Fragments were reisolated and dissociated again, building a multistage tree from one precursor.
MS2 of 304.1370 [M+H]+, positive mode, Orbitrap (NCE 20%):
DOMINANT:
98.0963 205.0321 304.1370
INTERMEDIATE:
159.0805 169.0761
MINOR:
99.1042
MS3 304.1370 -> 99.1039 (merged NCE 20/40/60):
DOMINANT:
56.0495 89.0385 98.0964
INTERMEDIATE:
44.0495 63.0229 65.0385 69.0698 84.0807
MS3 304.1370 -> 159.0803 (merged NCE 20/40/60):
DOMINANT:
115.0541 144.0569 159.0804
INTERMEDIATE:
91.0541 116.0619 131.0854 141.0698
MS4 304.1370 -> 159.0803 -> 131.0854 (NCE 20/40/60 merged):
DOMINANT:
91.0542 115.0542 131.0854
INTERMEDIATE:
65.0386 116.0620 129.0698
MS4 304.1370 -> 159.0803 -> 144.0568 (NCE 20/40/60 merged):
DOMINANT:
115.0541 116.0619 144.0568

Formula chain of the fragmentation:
C17H22NO2S+ -(C11H9O2S)-> C6H13N+
What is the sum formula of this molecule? C17H21NO2S
Translate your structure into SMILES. Cc1ccc2cc(S(=O)(=O)N3CCC(C)CC3)ccc2c1
